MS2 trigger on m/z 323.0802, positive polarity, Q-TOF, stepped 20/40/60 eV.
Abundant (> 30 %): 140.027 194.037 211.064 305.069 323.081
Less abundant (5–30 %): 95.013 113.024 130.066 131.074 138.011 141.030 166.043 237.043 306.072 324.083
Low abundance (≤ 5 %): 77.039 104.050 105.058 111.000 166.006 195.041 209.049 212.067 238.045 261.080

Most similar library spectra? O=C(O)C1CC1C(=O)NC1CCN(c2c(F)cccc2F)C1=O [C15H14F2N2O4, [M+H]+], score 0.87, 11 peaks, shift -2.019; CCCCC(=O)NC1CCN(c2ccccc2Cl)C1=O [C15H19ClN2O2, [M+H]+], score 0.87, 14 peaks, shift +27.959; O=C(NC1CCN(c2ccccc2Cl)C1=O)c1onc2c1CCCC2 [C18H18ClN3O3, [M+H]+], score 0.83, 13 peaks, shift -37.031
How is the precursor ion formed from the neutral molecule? [M+H]+
Formula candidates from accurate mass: C13H14N4O4S (-2.0 ppm), C15H15ClN2O4 (+2.8 ppm), C8H17F2N2O7P (-3.8 ppm); 87 CHNOPSFCl formulas within 10 ppm
Candidate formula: C15H15ClN2O4
Which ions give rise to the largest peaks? 305.069 C15H14ClN2O3+; 237.043 C11H10ClN2O2+; 211.064 C10H12ClN2O+; 194.037 C10H9ClNO+; 166.043 C9H9ClN+; 140.027 C7H7ClN+; 138.011 C7H5ClN+; 130.066 C9H8N+
double_bond_equivalents: 9
Groups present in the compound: carboxylic acid, amide, lactam, benzene ring, aryl chloride
SMILES: O=C1C(NC(=O)C2(C(=O)O)CC2)CCN1c1ccccc1Cl
Common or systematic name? 1-{[1-(2-chlorophenyl)-2-oxopyrrolidin-3-yl]carbamoyl}cyclopropane-1-carboxylic acid
